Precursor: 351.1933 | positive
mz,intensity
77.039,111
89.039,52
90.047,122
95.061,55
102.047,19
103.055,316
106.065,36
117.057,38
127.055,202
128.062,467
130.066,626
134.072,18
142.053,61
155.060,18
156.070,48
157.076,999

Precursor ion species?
[M+H]+
Monoisotopic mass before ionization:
350.1855
Based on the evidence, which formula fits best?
C19H22N6O
Main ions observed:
157.076 C10H9N2+, 142.053 C9H6N2+, 130.066 C9H8N+, 128.062 C10H8+, 127.055 C10H7+, 103.055 C8H7+, 90.047 C7H6+, 77.039 C6H5+
Substructure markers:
77.039 = phenyl
SMILES:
Cn1nccc1C1NC(=O)CCC1NCc1ccc(-n2cccn2)cc1
Which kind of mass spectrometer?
Bruker timsTOF Pro 2
Collision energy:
60 eV
Collision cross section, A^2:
177.0
